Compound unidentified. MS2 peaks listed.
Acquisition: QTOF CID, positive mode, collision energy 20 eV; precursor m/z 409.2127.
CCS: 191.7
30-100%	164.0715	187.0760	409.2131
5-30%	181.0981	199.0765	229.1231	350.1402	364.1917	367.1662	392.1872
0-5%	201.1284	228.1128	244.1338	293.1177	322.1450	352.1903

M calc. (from [M+H]+): 409.2127 - 1.0073 = 408.2054 Da
Only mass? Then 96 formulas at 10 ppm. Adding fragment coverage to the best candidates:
C17H28N8O2S -0.4 ppm, 99%
C24H28N2O4 +1.3 ppm, 99%
C11H31Cl2FN10O +2.7 ppm, 98%
C19H29ClN6O2 +3.4 ppm, 92%
Tie-break: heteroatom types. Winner C24H28N2O4 (+1.3 ppm, RDBE 12); runner-up C17H28N8O2S needs more element kinds.
Annotated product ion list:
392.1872 C24H26NO4+, loss of ammonia (H3N)
367.1662 C21H23N2O4+, loss of propene (C3H6)
364.1917 C23H26NO3+, loss of formamide (or NH3 + CO) (CH3NO)
350.1402 C21H20NO4+, loss of C3H9N
229.1231 C15H17O2+, loss of C9H12N2O2
199.0765 C13H11O2+, loss of C11H18N2O2
187.0760 C12H11O2+, loss of C12H18N2O2
181.0981 C9H13N2O2+, loss of C15H16O2
164.0715 C9H10NO2+, loss of C15H19NO2
Pretty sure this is CC(C)c1ccc2c(c1)C1(CCO2)CC1C(=O)NCc1cccc(OCC(N)=O)c1 - formula checks out as C24H28N2O4.
